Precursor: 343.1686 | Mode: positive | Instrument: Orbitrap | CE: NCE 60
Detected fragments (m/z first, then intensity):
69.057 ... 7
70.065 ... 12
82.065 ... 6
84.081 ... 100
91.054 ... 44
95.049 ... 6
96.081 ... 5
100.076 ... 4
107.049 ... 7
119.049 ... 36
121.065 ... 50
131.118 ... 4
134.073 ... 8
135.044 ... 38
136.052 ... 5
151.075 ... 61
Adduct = [M+H]+
Formula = C16H26N2O4S
Smiles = COc1cc(C(C)NCC2(O)CCN(C)C2)ccc1S(C)(=O)=O
